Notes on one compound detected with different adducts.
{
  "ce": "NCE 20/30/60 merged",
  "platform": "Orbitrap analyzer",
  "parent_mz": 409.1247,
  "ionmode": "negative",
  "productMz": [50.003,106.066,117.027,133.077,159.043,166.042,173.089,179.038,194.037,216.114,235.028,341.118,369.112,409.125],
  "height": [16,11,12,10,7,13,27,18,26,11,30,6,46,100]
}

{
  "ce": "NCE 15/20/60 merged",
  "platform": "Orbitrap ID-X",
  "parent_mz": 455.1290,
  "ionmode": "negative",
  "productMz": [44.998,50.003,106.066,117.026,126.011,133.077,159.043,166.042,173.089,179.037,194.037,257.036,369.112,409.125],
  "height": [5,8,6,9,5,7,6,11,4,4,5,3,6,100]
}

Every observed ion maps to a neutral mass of 410.1320 from 409.1247 as [M-H]-; 410.1308 from 455.1290 as [M+HCOO]-.
formula	C19H21ClF2N4O2
fragments	from the [M+HCOO]- precursor, 409.125 C19H20ClF2N4O2-, 166.042 C7H5FN3O-, 133.077 C8H9N2-, 117.026 C4H3F2N2-, 50.003 C3N-
smiles	C1CC(NC(=O)c2cnn(CC(C)C)c2C(F)F)C(=O)N1c1ccc(Cl)cc1
